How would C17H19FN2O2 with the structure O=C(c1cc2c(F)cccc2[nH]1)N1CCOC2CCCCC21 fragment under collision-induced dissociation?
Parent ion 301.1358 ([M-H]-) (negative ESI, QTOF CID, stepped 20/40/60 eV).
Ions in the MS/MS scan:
mz,intensity,formula
114.0355,8,
134.0413,84,C8H5FN-
178.0305,14,
301.1361,100,C17H18FN2O2-
CCS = 172.8
